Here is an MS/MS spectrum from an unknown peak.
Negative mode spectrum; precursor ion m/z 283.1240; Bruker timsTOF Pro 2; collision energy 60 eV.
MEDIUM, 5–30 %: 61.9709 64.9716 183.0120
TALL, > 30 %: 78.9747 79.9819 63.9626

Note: [M-H]- assumed; M = 283.1240 + 1.0073 = 284.1313 Da.
Formula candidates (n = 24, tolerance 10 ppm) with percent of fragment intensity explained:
C12H20N4O2S +2.0 ppm, 100%
C11H25ClN2O2S -4.4 ppm, 100%
C9H24N4O2S2 -9.8 ppm, 97%
Tied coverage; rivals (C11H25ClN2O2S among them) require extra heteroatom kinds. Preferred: C12H20N4O2S, +2.0 ppm, RDBE 5.
Annotated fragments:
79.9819 H2NO2S-, loss of C12H17N3
78.9747 HNO2S-, loss of C12H18N3
64.9716 HO2S-, loss of C12H18N4
63.9626 O2S-, loss of C12H19N4
61.9709 NOS-, loss of C12H19N3O
Candidate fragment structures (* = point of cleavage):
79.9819 *S(N)(=O)=O
78.9747 *S(N)(=O)=O
What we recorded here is [1-(2,6-dimethylpyrimidin-4-yl)piperidin-4-yl]methanesulfonamide, with formula C12H20N4O2S and SMILES Cc1cc(N2CCC(CS(N)(=O)=O)CC2)nc(C)n1.
